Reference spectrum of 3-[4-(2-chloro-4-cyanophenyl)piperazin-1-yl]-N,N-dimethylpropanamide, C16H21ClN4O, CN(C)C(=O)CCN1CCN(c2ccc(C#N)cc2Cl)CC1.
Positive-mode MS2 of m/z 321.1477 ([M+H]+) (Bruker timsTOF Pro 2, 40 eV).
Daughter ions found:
strong (>30%): 163.0065 [C8H4ClN2+] 191.0379 [C10H8ClN2+] 219.0565 234.0799 [C12H13ClN3+]
medium (5-30%): 70.0663 [C4H8N+] 199.1108 206.0484 [C10H9ClN3+]
weak (<5%): 82.0661 [C5H8N+] 155.0609 [C10H7N2+] 203.0373 [C11H8ClN2+] 204.0335 [C10H7ClN3+] 233.0719
Collision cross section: 182.0
